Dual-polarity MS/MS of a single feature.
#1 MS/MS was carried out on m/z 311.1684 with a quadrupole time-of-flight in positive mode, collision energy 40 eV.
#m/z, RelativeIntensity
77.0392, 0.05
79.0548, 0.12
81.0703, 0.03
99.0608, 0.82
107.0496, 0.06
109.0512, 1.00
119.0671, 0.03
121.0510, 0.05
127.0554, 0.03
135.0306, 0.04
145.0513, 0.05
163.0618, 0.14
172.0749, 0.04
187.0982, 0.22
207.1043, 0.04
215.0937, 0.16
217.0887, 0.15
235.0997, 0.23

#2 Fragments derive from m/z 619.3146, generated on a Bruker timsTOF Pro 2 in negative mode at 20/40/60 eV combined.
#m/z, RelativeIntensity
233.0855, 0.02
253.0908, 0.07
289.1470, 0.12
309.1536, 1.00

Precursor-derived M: 310.1611 from 311.1684 as [M+H]+, 310.1609 from 619.3146 as [2M-H]-.
1. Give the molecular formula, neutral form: C15H20F2N4O
2. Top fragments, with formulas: from the [2M-H]- precursor, 309.1536 C15H19F2N4O-, 289.1470 C15H18FN4O-, 253.0908 C11H11F2N4O-
3. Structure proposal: CC(C)(C)n1cc(C#N)c(NC(=O)C2CCC(F)(F)CC2)n1
